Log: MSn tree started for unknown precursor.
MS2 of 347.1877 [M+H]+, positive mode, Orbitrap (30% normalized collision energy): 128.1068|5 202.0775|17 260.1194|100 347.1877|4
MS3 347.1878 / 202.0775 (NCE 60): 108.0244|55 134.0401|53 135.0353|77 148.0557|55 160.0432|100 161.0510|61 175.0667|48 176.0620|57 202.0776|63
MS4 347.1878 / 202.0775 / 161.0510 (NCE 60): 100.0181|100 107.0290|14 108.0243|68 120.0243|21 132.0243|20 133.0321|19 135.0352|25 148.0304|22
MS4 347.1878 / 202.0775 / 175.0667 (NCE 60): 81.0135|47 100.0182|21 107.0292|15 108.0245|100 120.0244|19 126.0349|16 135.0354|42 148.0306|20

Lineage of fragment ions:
C18H24FN4O2+, minus C7H15NO2 gives C11H9FN3+, minus C2H3N gives C9H6FN2+
C18H24FN4O2+, minus C7H15NO2 gives C11H9FN3+, minus CHN gives C10H8FN2+
Q: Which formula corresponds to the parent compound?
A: C18H23FN4O2
Q: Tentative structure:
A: Cc1nc2cc(F)cc(C(=O)NC(C)CN3CCOCC3)c2nc1C
